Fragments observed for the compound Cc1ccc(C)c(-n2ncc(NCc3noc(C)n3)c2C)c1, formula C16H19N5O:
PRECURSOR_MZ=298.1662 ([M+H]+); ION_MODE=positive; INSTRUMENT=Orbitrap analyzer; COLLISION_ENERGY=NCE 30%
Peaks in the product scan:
mass_to_charge: [214.1337, 146.0960, 185.1070, 298.1661, 197.1070, 201.1258, 158.0961, 135.0662, 239.1290, 126.0658, 187.1227, 93.0444, 108.0552, 212.1179, 173.1071, 183.0915]
intensity: [100, 23, 11, 8, 8, 5, 5, 4, 4, 4, 4, 3, 3, 3, 3, 3]
ann: ["C13H16N3+", null, "C12H13N2+", "C16H20N5O+", "C13H13N2+", "C12H15N3+", null, null, null, null, "C12H15N2+", "C5H5N2+", "C5H6N3+", "C13H14N3+", "C11H13N2+", "C12H11N2+"]
